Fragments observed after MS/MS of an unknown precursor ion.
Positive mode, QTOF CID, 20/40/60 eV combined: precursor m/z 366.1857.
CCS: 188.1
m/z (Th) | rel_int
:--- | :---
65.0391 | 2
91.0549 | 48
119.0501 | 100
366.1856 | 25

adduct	[M+H]+
formula	C18H27N3O3S
groups	amide; sulfonamide; benzene ring; piperazine
smiles	Cc1cccc(C(=O)N2CCN(S(=O)(=O)N3CCCCCC3)CC2)c1
